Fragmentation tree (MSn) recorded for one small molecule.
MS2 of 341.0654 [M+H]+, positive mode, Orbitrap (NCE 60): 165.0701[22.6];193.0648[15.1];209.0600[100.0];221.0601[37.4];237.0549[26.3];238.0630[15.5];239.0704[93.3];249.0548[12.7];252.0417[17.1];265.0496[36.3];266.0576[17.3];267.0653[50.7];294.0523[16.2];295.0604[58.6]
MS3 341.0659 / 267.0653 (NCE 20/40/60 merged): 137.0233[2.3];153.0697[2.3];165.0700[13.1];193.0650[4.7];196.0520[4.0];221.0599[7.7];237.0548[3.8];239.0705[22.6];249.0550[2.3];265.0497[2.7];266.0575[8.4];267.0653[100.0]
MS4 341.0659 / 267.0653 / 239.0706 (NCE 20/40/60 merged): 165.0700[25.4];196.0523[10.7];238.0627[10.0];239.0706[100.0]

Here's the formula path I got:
C18H13O7+, minus C2H2O3 gives C16H11O4+, minus CO gives C15H11O3+
{"formula": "C18H12O7", "class": "Organoheterocyclic compounds > Benzopyrans > 1-benzopyrans", "smiles": "O1c2cc3oc4cccc(O)c4c(=O)c3c(OC)c2C2(O)C=COC12", "name": "Austocystin I"}
